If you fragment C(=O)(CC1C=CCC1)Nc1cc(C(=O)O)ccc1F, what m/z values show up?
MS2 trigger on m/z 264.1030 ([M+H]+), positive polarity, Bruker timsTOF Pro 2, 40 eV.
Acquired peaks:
#1 m/z 154.031 I 100 "C7H5FNO2+"
#2 m/z 106.030 I 19
#3 m/z 222.093 I 14 "C12H13FNO2+"
#4 m/z 182.025 I 12 "C8H5FNO3+"
#5 m/z 108.025 I 8 "C6H3FN+"
#6 m/z 138.036 I 8 "C7H5FNO+"
#7 m/z 180.046 I 8 "C9H7FNO2+"
#8 m/z 112.057 I 7 "C6H7FN+"
#9 m/z 110.041 I 6 "C6H5FN+"
#10 m/z 126.036 I 6 "C6H5FNO+"
#11 m/z 78.035 I 5
#12 m/z 99.025 I 4
